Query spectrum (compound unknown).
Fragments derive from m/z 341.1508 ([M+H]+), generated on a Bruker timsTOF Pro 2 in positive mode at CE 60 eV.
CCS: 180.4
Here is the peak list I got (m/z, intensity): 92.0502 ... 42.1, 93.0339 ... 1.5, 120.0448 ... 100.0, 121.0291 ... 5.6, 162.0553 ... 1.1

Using [M+H]+, the arithmetic 341.1508 - 1.0073 gives 340.1435 Da for M.
Mass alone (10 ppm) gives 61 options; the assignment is C19H20N2O4, error +3.6 ppm, RDBE 11.
Main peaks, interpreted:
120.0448 C7H6NO+, loss of C12H15NO3
92.0502 C6H6N+, loss of C13H15NO4
Assigned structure COC(=O)C(Cc1ccccc1)NC(=O)c1ccc(NC(C)=O)cc1; molecular formula C19H20N2O4.
